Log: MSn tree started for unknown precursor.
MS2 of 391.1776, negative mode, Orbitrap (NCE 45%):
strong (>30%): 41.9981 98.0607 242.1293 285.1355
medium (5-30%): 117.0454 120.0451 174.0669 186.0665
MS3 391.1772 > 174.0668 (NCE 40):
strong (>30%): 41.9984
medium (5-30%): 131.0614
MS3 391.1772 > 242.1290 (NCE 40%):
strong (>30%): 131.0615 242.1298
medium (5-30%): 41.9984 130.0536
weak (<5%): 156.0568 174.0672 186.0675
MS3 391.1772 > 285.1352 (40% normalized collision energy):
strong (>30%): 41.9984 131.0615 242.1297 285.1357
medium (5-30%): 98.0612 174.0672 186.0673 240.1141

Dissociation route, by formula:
C22H23N4O3- -(C13H15NO2)-> C9H8N3O-
C22H23N4O3- -(C7H6O)-> C15H17N4O2-
{"adduct": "[M-H]-", "formula": "C22H24N4O3", "smiles": "COc1ccccc1CNC(=O)C1CCCN(C(=O)c2ccc3[nH]ncc3c2)C1"}
